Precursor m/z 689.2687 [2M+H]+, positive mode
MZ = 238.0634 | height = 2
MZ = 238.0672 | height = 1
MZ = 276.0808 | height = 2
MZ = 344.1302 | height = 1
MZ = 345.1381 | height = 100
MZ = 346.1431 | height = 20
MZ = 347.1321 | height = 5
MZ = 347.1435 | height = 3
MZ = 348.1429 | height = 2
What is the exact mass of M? 344.1307
Determine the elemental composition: C17H20N4O2S
Which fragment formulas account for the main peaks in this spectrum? 345.1381 C17H21N4O2S+
Putative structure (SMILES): CS(=O)(=O)c1ccccc1-n1cc(NC2CCC(C#N)CC2)cn1
Instrument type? Bruker timsTOF Pro 2
Energy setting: 40 eV
CCS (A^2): 250.4
